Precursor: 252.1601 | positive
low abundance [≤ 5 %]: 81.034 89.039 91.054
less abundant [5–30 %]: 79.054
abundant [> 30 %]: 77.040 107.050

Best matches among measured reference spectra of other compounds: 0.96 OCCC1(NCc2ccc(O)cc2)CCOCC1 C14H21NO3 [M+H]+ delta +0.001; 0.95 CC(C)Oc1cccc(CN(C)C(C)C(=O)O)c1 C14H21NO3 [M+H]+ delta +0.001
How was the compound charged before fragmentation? [M+H]+
Molecular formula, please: C14H21NO3
Parent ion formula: C14H22NO3+
Does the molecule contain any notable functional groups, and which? amide, phenol, alcohol, benzene ring
What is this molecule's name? N-(3-hydroxy-4-methylpentyl)-2-(3-hydroxyphenyl)acetamide
What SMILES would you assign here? CC(C)C(O)CCNC(=O)Cc1cccc(O)c1
MS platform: Bruker timsTOF Pro 2
CE: 60 eV
